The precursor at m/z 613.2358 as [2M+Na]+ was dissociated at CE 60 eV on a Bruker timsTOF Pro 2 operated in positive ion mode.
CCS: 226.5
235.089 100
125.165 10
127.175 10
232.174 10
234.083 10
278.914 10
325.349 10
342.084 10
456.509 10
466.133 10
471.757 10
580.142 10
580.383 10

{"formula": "C15H18FNO4", "smiles": "COC(C)(C(=O)N1CCCC1C(=O)O)c1ccccc1F"}
